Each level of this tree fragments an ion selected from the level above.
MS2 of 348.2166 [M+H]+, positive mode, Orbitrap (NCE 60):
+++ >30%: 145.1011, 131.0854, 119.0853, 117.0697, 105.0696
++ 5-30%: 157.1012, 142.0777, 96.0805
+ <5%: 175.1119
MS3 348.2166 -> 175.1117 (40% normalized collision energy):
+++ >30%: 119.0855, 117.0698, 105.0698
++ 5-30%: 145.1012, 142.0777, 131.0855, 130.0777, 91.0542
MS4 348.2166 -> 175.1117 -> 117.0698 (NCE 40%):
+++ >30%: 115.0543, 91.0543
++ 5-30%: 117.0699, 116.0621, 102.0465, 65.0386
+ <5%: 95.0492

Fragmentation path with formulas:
C20H30NO4+ -(C8H15NO3)-> C12H15O+ -(C3H6O)-> C9H9+
1. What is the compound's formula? C20H29NO4
2. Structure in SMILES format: c1(C)ccc(C2(C(=O)N3CCC(O)(COC)CC3)CCOCC2)cc1
